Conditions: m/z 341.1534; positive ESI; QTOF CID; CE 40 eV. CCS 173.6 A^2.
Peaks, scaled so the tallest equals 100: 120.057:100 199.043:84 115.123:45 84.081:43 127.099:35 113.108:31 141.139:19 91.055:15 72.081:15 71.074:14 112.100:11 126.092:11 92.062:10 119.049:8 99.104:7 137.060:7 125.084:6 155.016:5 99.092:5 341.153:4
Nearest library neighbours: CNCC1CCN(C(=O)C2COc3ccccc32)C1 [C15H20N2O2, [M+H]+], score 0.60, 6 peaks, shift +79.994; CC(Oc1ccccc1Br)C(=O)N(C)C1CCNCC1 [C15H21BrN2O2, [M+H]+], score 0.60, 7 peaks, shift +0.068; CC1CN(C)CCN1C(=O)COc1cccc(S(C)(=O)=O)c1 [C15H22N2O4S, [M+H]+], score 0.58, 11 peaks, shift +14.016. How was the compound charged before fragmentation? [M+H]+. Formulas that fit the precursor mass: C16H30ClFS2 (-0.1 ppm), C16H24N2O4S (+1.3 ppm), C13H25FN2O5S (-2.1 ppm), C19H20F4O (+3.2 ppm), C22H19F3 (+6.6 ppm); 58 CHNOPSFCl formulas within 10 ppm. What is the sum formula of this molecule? C16H24N2O4S. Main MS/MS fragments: 199.043 C9H11O3S+; 120.057 C8H8O+; 115.123 C6H15N2+. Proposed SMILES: CCN1CCN(C(=O)C(C)Oc2ccc(S(C)(=O)=O)cc2)CC1.
